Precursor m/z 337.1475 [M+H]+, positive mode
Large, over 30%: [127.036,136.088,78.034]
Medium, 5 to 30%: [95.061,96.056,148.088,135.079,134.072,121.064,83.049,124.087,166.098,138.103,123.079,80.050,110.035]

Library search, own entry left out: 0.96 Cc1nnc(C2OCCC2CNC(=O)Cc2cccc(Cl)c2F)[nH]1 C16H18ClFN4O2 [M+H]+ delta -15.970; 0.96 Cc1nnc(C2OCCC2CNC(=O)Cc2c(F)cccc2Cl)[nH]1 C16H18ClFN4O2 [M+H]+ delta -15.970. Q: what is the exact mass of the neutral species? 336.1398. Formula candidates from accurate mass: C16H18F2N4O2 (+1.3 ppm), C18H24O4S (+2.1 ppm), C11H19ClF2N8 (+3.9 ppm), C18H21FO5 (+8.7 ppm), C15H20N4O5 (-9.4 ppm); 57 CHNOPSFCl formulas within 10 ppm. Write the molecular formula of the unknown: C16H18F2N4O2. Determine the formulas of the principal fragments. 166.098 C8H12N3O+, 127.036 C7H5F2+, 124.087 C6H10N3+, 83.049 C5H7O+, 78.034 C5H4N+. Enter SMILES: Cc1nnc(C2OCCC2CNC(=O)Cc2ccc(F)cc2F)[nH]1. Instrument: Bruker timsTOF Pro 2. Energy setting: 60 eV. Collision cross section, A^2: 176.0.
